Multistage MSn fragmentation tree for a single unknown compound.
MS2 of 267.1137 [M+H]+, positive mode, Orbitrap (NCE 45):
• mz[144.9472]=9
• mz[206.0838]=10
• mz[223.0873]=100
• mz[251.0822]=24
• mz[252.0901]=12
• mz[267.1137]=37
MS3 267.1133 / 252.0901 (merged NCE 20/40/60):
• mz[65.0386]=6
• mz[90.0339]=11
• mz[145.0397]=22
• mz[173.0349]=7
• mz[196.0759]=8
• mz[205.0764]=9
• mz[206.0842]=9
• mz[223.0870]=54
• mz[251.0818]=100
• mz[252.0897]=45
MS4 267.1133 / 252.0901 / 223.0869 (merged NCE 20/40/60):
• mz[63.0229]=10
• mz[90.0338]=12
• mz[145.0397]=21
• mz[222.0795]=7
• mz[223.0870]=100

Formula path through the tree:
C16H15N2O2+, minus CH3 gives C15H12N2O2+, minus CHO gives C14H11N2O+
Q: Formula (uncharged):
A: C16H14N2O2
Q: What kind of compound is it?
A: Organoheterocyclic compounds > Diazanaphthalenes > Benzodiazines
Q: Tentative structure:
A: c1ccc(-c2cnc3cc(OC)c(OC)cc3n2)cc1
